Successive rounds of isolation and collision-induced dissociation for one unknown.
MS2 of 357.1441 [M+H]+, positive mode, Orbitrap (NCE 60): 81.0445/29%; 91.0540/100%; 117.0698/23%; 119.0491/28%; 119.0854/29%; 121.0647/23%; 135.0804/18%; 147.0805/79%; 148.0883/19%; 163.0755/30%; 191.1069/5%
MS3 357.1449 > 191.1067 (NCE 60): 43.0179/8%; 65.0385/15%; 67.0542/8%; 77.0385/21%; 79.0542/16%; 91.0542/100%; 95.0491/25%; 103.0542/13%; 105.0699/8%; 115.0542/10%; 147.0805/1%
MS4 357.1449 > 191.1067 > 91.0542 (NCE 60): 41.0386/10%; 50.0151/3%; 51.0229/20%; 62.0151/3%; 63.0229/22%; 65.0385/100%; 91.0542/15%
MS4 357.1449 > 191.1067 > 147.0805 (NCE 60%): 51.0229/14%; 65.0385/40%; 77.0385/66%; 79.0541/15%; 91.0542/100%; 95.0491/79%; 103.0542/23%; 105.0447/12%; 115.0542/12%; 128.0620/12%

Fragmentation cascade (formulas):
C19H21N2O5+ -(C7H6N2O3)-> C12H15O2+ -(C5H8O2)-> C7H7+
C19H21N2O5+ -(C7H6N2O3)-> C12H15O2+ -(C2H4O)-> C10H11O+
{"formula": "C19H20N2O5", "smiles": "CCOc1cc2c(cc1CNC(=O)c1cccc(C(=O)O)n1)OC(C)C2"}
